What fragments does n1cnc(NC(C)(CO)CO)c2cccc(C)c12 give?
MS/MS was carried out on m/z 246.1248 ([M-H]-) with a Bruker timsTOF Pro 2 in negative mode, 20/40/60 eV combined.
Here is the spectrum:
131.061 17 C8H7N2-
141.046 17 C9H5N2-
157.077 56
158.073 49 C9H8N3-
182.072 2 C11H8N3-
196.088 3 C12H10N3-
198.104 55 C12H12N3-
214.099 16 C12H12N3O-
246.126 100 C13H16N3O2-
